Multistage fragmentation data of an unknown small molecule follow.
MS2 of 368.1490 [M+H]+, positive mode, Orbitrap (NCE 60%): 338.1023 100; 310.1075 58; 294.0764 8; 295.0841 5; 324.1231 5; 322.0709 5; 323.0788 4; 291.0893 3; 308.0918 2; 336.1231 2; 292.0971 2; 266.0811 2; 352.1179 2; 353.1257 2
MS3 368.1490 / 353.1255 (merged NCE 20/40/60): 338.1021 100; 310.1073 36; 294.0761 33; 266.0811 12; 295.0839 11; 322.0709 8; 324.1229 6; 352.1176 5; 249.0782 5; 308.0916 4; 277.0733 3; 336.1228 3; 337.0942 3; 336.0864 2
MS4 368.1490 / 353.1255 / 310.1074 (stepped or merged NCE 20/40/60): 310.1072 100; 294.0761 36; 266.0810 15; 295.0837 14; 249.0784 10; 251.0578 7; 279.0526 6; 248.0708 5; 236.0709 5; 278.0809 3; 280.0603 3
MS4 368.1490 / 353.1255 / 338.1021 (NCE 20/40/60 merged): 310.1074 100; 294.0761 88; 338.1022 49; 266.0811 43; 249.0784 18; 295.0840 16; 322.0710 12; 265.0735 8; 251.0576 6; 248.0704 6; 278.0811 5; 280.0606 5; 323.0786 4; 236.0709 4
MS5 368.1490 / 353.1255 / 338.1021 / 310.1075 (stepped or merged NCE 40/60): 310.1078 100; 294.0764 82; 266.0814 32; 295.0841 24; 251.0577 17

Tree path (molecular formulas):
C21H22NO5+, minus CH3 gives C20H19NO5+, minus C2H3O gives C18H16NO4+
C21H22NO5+, minus CH3 gives C20H19NO5+, minus CH3 gives C19H16NO5+, minus CO gives C18H16NO4+
Formula	C21H21NO5
Smiles	COc1cc2c(cc1OC)-c1cc3ccc(OC)c(OC)c3c(=O)n1CC2
Name	Oxypalmatine
Main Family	Menispermaceae
